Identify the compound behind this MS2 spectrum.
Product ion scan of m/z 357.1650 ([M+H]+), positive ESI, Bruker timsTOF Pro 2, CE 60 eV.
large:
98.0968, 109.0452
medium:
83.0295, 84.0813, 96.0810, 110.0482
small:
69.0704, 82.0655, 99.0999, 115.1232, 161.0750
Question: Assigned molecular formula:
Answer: C17H25FN2O3S
Question: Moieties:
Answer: amide, sulfonamide, benzene ring, piperidine, aryl fluoride
Question: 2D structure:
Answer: CC(C)S(=O)(=O)NCC1CCCN(C(=O)Cc2cccc(F)c2)C1
